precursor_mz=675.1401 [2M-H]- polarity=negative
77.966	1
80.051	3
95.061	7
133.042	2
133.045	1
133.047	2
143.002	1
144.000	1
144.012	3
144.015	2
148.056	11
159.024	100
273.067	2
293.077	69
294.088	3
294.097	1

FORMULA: C15H15FN2O4S
PRECURSOR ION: C30H29F2N4O8S2-
FRAGMENTS: 148.056 C9H7FN-
SMILES: Cn1cc(S(=O)(=O)NC2CCc3cc(F)ccc32)cc1C(=O)O
INSTRUMENT: Bruker timsTOF Pro 2
COLLISION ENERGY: 60 eV
CCS: 242.3
